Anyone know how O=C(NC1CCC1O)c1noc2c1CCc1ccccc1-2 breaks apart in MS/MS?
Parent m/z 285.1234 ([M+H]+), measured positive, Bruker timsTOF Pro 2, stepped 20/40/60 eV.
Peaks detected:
115.0546 999
127.0546 309
140.0501 112 C10H6N+
142.0655 162 C10H8N+
143.0496 200
152.0569 133 C7H8N2O2+
170.0604 371 C11H8NO+
194.0953 153
195.0828 133
198.0553 403 C12H8NO2+
204.0811 118
222.0919 470
223.0839 152
224.1040 139
250.0866 259 C16H12NO2+
